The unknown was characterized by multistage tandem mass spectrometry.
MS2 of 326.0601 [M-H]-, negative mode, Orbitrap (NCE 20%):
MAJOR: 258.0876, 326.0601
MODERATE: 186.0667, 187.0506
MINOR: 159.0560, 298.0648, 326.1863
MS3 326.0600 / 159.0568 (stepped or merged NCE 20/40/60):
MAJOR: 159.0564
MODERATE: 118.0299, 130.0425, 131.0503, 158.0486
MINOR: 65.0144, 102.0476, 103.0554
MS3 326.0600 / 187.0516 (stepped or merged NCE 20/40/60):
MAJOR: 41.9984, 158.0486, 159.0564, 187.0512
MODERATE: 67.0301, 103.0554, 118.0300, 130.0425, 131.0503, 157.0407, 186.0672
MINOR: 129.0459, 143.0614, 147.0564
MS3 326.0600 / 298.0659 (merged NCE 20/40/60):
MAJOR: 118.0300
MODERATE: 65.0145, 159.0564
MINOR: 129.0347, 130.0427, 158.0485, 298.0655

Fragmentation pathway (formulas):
C16H12N3O3S-, minus C7H5NO2S gives C9H7N2O-
C16H12N3O3S-, minus C6H5NOS gives C10H7N2O2-
C16H12N3O3S-, minus CO gives C15H12N3O2S-
FORMULA	C16H13N3O3S
SMILES	O=C(NCc1ccsc1)c1cc(-c2ccc3c(c2)OCO3)n[nH]1
